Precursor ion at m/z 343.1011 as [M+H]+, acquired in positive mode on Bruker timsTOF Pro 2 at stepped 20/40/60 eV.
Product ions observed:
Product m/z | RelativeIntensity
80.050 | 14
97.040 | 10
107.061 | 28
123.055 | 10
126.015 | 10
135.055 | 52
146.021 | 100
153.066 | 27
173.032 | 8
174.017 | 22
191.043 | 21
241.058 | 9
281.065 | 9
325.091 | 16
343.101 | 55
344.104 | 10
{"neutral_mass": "342.0940", "precursor_ion": "C14H14F3N4O3+", "fragments": "146.021 C6H3F3N+, 135.055 C7H7N2O+, 107.061 C6H7N2+", "formula": "C14H13F3N4O3", "rdbe": "9", "groups": "amide, pyridine, pyrazole, trifluoromethyl", "smiles": "O=C(NC1COCC1Oc1cn[nH]c1)c1ccc(C(F)(F)F)cn1", "name": "N-[(3S,4S)-4-(1H-pyrazol-4-yloxy)oxolan-3-yl]-5-(trifluoromethyl)pyridine-2-carboxamide"}
